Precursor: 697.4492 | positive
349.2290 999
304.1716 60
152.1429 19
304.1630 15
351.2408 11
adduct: [2M+H]+
formula: C20H29FN2O2
precursor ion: C40H59F2N4O4+
fragments: 349.2290 C20H30FN2O2+
rdbe: 7
name: 1-[9-(dimethylamino)-3-azaspiro[5.5]undecan-3-yl]-2-(3-fluoro-4-hydroxyphenyl)ethan-1-one
smiles: C1CC(N(C)C)CCC12CCN(C(=O)Cc1ccc(O)c(F)c1)CC2
instrument: Bruker timsTOF Pro 2
collision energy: 20/40/60 eV combined
